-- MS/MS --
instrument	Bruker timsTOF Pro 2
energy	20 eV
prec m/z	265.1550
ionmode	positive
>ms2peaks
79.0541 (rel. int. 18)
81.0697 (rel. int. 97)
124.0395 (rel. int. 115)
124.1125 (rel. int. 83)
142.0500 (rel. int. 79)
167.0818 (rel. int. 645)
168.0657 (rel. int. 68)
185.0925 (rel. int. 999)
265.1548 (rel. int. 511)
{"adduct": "[M+H]+", "precursor_ion": "C14H21N2O3+", "fragments": "185.0925 C8H13N2O3+, 167.0818 C8H11N2O2+, 124.1125 C8H14N+, 124.0395 C6H6NO2+, 81.0697 C6H9+", "formula": "C14H20N2O3", "smiles": "CCc1nc(C(=O)N2CCOC3(CCCC3)C2)co1"}
